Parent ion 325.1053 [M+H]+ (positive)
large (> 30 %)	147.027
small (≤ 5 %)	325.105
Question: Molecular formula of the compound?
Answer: C15H20N2O2S2
Question: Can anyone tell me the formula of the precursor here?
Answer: C15H21N2O2S2+
Question: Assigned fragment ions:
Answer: 147.027 C9H7S+
Question: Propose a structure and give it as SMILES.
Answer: CCS(=O)(=O)N1CCN(Cc2cc3ccccc3s2)CC1
Question: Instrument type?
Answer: Bruker timsTOF Pro 2
Question: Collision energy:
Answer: 20 eV
Question: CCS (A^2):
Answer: 174.8
